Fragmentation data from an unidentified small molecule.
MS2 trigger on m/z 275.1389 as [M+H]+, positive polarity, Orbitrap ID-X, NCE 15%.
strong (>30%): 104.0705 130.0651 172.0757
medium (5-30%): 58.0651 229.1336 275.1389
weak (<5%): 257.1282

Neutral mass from [M+H]+: 275.1389 - 1.0073 = 274.1316 Da.
Candidates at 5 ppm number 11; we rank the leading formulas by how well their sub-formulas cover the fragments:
C15H18N2O3 -0.4 ppm, 100%
C7H20ClFN6O2 -1.5 ppm, 49%
C9H19N6O2P +3.3 ppm, 44%
C10H19ClN6O +2.7 ppm, 27%
C10H18F4N2O2 +4.3 ppm, 24%
Looks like C15H18N2O3 is the answer: fragments fit, -0.4 ppm, RDBE 8.
Fragments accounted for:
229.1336 C14H17N2O+, loss of formic acid (or H2O + CO) (CH2O2)
172.0757 C11H10NO+, loss of C4H9NO2
130.0651 C9H8N+, loss of C6H11NO3; indolylmethyl (quinolinium)
104.0705 C4H10NO2+, loss of C11H9NO
58.0651 C3H8N+, loss of C12H11NO3
Bond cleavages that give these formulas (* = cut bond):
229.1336 *C(CC)NC(=O)CCc1c[nH]c2ccccc12
172.0757 *C(=O)CCc1c[nH]c2ccccc12
130.0651 *Cc1c[nH]c2ccccc12
104.0705 *NC(CC)C(=O)O
Based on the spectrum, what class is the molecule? Carboxylic acids and derivatives / Amino acids, peptides, and analogues
Everything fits CCC(NC(=O)CCc1c[nH]c2ccccc12)C(=O)O, a C15H18N2O3 molecule.
